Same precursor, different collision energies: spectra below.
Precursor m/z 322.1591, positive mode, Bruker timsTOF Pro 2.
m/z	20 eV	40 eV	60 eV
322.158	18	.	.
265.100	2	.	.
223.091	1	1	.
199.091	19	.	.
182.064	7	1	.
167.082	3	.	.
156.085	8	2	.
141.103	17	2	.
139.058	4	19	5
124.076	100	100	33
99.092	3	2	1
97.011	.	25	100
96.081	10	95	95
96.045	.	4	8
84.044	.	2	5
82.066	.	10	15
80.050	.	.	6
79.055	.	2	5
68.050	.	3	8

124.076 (C7H10NO+) dominates at low energy and 97.011 (C5H5S+) at high energy.
Adduct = [M+H]+
Fragments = 199.091 C9H15N2OS+, 141.103 C7H13N2O+, 139.058 C8H11S+, 124.076 C7H10NO+, 97.011 C5H5S+, 96.081 C6H10N+, 82.066 C5H8N+
Formula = C16H23N3O2S
Smiles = CC(CNC(=O)NC1CC(=O)N(C2CC2)C1)Cc1cccs1
Name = 3-(1-cyclopropyl-5-oxopyrrolidin-3-yl)-1-[2-methyl-3-(thiophen-2-yl)propyl]urea
